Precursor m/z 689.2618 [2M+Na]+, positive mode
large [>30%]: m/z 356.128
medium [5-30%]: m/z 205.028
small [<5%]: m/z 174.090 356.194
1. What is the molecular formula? C18H20FNO4
2. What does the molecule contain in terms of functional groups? carboxylic acid; amide; methoxy; benzene ring; aryl fluoride
3. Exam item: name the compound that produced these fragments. rac-2-{[(1R,2R,4R)-bicyclo[2.2.2]oct-5-en-2-yl]formamido}-2-(3-fluoro-4-methoxyphenyl)acetic acid
4. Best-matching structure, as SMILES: COc1ccc(C(NC(=O)C2CC3C=CC2CC3)C(=O)O)cc1F
5. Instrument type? Bruker timsTOF Pro 2
6. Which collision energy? 40 eV
7. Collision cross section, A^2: 258.5
